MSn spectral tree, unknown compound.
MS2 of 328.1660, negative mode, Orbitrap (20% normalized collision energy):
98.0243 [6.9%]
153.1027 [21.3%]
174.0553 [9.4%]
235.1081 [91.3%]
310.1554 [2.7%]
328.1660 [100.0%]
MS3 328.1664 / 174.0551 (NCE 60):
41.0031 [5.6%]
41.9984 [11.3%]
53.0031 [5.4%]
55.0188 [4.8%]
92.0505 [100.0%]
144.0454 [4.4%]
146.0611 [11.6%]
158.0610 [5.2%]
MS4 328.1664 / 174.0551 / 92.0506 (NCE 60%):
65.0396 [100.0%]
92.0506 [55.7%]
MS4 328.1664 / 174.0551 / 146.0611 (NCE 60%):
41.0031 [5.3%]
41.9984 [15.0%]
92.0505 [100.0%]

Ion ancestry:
C18H22N3O3-, minus C8H14N2O gives C10H8NO2-, minus C4H2O2 gives C6H6N-
C18H22N3O3-, minus C8H14N2O gives C10H8NO2-, minus CO gives C9H8NO-
Name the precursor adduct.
[M-H]-
What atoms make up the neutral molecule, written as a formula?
C18H23N3O3
Structure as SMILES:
CC1(C)CC(=O)CC(=NNC(=O)CCC(=O)Nc2ccccc2)C1
